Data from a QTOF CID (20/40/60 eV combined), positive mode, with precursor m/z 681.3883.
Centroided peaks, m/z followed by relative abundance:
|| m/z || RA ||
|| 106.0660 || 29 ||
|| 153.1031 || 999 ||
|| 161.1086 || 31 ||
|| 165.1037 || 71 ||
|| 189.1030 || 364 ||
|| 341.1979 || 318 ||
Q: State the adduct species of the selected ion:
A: [2M+H]+
Q: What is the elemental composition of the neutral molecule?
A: C19H24N4O2
Q: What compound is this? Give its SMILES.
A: Cn1cc(C2OCCC2CNC2CCN(c3ccccc3)C2=O)cn1
